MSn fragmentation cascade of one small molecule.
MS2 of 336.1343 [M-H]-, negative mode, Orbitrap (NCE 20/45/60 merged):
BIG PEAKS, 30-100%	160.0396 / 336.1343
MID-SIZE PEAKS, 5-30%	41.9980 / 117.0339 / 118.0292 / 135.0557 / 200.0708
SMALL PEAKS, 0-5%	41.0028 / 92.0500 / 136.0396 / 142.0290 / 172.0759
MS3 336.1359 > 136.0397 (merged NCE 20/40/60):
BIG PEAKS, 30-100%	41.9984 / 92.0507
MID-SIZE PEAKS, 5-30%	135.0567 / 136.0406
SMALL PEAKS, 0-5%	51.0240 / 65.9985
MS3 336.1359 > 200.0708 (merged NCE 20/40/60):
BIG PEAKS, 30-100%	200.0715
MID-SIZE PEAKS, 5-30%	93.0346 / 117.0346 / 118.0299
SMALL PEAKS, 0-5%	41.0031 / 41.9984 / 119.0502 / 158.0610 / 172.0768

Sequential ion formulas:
C19H18N3O3- -(C7H8N2O)-> C12H10NO2-
Chemical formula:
C19H19N3O3
SMILES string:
Cc1ccc(C(=O)NCCCNc2cc(=O)oc3ccccc23)cn1
Identify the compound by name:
6-methyl-N-{3-[(2-oxo-2H-chromen-4-yl)amino]propyl}nicotinamide
